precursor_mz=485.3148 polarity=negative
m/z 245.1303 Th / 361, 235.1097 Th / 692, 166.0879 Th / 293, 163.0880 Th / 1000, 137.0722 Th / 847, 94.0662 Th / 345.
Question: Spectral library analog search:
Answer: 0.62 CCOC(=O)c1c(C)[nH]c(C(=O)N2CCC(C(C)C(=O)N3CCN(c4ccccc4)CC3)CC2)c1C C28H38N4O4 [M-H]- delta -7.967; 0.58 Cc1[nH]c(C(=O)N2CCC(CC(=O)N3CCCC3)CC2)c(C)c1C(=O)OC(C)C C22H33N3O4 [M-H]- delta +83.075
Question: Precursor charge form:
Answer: [M-H]-
Question: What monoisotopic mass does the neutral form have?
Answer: 486.3206
Question: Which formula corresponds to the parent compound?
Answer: C27H42N4O4
Question: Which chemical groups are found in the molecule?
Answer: ester, amide, tertiary amine, piperidine, piperazine
Question: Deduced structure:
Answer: CCOC(=O)c1c(C)[nH]c(C(=O)N2CCC(CC(=O)N3CCN(C4CCCCC4)CC3)CC2)c1C
Question: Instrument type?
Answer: Orbitrap ID-X
Question: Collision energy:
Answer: NCE 75%
